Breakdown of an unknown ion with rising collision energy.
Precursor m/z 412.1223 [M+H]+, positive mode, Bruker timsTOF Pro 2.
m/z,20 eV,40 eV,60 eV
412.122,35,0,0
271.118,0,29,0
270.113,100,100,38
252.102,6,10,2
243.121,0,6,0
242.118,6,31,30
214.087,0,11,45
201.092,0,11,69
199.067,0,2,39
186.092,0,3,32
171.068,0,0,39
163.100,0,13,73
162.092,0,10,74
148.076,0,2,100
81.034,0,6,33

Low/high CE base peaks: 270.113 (C16H16NO3+) / 148.076 (C9H10NO+).
{"formula": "C22H21NO5S", "smiles": "COc1ccc2c(c1)CCCN2C(=O)c1ccc(CS(=O)(=O)c2ccccc2)o1", "name": "1-{5-[(benzenesulfonyl)methyl]furan-2-carbonyl}-6-methoxy-1,2,3,4-tetrahydroquinoline"}
